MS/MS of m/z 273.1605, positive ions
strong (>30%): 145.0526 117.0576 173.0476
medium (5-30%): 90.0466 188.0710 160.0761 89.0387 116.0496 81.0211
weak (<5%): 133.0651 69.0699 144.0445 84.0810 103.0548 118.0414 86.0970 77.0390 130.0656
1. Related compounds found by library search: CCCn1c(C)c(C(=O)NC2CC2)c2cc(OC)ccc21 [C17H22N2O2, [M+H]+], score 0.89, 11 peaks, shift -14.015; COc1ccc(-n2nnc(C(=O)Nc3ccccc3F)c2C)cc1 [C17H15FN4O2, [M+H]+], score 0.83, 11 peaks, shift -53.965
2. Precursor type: [M+H]+
3. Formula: C16H20N2O2
4. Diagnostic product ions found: 84.0810 = tetrahydropyridinium (piperidine type)
5. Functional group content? amide, methoxy, benzene ring, indole, piperidine
6. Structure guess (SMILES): COc1ccc2[nH]c(C)c(C(=O)N3CCCCC3)c2c1
7. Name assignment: 5-methoxy-2-methyl-3-(piperidine-1-carbonyl)-1H-indole
8. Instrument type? Bruker timsTOF Pro 2
9. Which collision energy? 60 eV
10. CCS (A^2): 164.5
